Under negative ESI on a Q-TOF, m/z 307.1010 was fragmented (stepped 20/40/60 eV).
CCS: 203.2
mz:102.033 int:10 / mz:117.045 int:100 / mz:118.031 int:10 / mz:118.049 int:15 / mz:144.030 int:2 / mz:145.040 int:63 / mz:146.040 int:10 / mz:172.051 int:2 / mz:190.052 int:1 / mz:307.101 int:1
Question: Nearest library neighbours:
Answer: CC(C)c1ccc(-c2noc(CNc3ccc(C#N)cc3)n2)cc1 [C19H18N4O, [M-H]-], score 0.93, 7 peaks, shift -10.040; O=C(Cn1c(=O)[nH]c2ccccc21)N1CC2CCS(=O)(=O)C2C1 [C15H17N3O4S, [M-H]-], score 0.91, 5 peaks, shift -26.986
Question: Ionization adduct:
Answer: [M-H]-
Question: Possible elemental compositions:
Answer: C17H13FN4O (+3.0 ppm), C9H17F5N4S (-3.7 ppm), C14H19F3O2S (+8.1 ppm), C15H23Cl2FO (-8.8 ppm); 46 CHNOPSFCl formulas within 10 ppm
Question: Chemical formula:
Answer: C17H13FN4O
Question: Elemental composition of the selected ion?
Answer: C17H12FN4O-
Question: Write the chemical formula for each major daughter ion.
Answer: 145.040 C8H5N2O-, 117.045 C7H5N2-, 102.033 C7H4N-
Question: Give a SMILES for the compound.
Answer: Cc1ccc(-c2noc(CNc3ccc(C#N)cc3)n2)cc1F
